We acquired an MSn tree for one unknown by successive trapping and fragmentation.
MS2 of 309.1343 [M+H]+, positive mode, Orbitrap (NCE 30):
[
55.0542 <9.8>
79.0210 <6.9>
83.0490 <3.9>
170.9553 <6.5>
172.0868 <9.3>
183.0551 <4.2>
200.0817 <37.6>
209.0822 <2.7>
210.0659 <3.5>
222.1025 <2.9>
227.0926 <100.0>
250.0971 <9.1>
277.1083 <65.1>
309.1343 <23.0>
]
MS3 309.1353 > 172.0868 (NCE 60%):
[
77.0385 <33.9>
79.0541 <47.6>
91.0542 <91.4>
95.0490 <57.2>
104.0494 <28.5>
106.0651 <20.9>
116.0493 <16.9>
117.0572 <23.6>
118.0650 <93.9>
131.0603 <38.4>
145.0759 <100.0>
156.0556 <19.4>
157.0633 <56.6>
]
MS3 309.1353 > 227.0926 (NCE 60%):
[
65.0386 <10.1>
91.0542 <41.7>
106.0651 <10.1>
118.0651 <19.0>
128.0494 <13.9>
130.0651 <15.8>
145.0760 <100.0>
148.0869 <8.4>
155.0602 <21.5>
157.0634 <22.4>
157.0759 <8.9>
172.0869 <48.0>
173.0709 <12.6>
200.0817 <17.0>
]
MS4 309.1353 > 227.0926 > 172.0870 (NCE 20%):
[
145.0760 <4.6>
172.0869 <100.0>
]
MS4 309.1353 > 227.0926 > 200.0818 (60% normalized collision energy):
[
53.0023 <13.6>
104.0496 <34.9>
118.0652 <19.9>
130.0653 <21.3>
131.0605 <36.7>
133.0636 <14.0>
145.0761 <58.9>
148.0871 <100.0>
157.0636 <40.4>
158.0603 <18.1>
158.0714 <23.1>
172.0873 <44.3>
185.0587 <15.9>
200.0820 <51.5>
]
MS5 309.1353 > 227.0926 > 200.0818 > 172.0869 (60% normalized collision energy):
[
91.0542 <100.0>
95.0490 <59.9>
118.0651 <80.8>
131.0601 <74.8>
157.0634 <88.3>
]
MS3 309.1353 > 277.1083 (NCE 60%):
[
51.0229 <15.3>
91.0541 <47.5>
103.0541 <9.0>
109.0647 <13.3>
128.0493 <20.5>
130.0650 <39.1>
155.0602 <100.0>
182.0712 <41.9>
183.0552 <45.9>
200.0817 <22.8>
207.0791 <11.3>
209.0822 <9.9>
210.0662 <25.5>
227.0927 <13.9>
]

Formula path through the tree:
C17H17N4O2+ -(C5H6O)-> C12H11N4O+ -(C2HNO)-> C10H10N3+
C17H17N4O2+ -(C5H6O)-> C12H11N4O+ -(CHN)-> C11H10N3O+ -(CO)-> C10H10N3+
C17H17N4O2+ -(CH4O)-> C16H13N4O+
FORMULA: C17H16N4O2
SMILES: COCC#CCn1cnc2c(cnn2-c2ccc(C)cc2)c1=O
NAME: 5-(4-methoxybut-2-yn-1-yl)-1-(4-methylphenyl)-1H,4H,5H-pyrazolo[3,4-d]pyrimidin-4-one
